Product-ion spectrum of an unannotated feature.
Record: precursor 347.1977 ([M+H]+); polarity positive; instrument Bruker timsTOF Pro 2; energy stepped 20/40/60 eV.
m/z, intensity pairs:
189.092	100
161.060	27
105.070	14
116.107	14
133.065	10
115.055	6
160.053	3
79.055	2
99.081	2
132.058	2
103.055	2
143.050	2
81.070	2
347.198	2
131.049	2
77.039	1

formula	C19H26N2O4
groups	urea; benzene ring; furan
smiles	CCOc1cccc2cc(C(C)NC(=O)NC3CCOC(C)C3)oc12
